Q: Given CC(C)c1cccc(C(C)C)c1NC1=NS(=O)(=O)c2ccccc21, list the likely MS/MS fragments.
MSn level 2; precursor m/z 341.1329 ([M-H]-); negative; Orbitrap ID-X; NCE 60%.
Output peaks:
big peaks (> 30 %): [63.962 [O2S-],141.001 [C6H5O2S-],201.139 [C13H17N2-],247.123,341.132 [C19H21N2O2S-]]
mid-size peaks (5–30 %): [61.970 [NOS-],78.973,79.981,92.050,156.012,180.012,261.139 [C18H17N2-]]
